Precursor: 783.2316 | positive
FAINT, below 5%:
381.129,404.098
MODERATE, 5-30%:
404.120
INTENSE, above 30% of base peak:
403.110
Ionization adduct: [2M+Na]+
What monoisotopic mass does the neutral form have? 380.1206
What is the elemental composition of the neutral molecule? C18H21FN2O4S
Which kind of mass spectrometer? Bruker timsTOF Pro 2
Which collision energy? 20 eV
Collision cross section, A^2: 283.7
